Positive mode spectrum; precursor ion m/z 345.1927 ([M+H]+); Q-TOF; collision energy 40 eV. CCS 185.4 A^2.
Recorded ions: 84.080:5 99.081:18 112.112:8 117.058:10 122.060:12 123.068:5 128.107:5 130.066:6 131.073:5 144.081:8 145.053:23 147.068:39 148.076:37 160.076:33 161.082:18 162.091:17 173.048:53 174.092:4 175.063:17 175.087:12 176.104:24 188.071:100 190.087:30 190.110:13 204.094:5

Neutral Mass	344.1848
Formula	C18H24N4O3
Rdbe	9
Groups	amide; methoxy; benzene ring
Smiles	COc1ccc(-n2nnc(C(=O)N(C)C(C)C3CCCO3)c2C)cc1
